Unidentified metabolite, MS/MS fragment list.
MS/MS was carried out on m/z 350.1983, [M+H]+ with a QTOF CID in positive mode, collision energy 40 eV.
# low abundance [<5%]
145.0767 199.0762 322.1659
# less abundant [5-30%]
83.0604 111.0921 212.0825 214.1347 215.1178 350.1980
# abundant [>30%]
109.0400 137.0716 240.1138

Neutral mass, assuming [M+H]+: 350.1983 - 1.0073 = 349.1910 Da.
Searched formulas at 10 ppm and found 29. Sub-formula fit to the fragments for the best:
C17H24FN5O2 -1.1 ppm, 68%
C12H25ClFN9 +1.4 ppm, 73%
C20H23N5O +2.2 ppm, 98%
C12H27N7O3S +4.1 ppm, 94%
C13H28N5O4P +9.0 ppm, 90%
Going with C20H23N5O here - most fragments fit it, +2.2 ppm off, RDBE 12.
Here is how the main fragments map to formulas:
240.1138 C14H14N3O+, loss of C6H10N2
214.1347 C13H16N3+, loss of C7H8N2O
212.0825 C12H10N3O+, loss of C8H14N2
137.0716 C7H9N2O+, loss of C13H15N3
111.0921 C6H11N2+, loss of C14H13N3O
109.0400 C5H5N2O+, loss of C15H19N3
83.0604 C4H7N2+, loss of C16H17N3O
Matched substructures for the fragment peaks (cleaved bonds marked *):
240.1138 *C(=O)Nc1c(C)c(C2CC2)nn1-c1ccccc1
214.1347 *Nc1c(C)c(C2CC2)nn1-c1ccccc1
137.0716 *C(=O)c1cc(C)nn1CC
111.0921 *c1cc(C)nn1CC
Note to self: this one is CCn1nc(C)cc1C(=O)Nc1c(C)c(C2CC2)nn1-c1ccccc1, C20H23N5O.
